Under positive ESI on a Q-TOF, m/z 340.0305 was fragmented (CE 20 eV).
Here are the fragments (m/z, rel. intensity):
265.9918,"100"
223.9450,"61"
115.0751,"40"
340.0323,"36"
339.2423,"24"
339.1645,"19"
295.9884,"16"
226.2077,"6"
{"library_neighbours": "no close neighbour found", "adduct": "[M+H]+", "formula": "C13H14BrN3O3", "fragments": "265.9918 C10H9BrN3O+; 223.9450 C7H3BrN3O+; 115.0751 C6H11O2+", "smiles": "CCOC1(c2nnc(-c3ccncc3Br)o2)CCOC1", "name": "3-bromo-4-[5-(3-ethoxyoxolan-3-yl)-1,3,4-oxadiazol-2-yl]pyridine"}
